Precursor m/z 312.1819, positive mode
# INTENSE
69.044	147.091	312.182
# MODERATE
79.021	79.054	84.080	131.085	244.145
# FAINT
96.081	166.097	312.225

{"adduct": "[M+H-H2O]+", "formula": "C17H23N5O2", "fragments": "244.145 C14H18N3O+; 147.091 C9H11N2+; 84.080 C5H10N+; 79.054 C6H7+; 69.044 C3H5N2+", "groups": "amide, alcohol, pyrazole", "smiles": "O=C(NC1CC(Cn2cccn2)CC1O)c1[nH]ncc1C1CCC1", "instrument": "Orbitrap ID-X", "collision_energy": "20% (normalized)"}
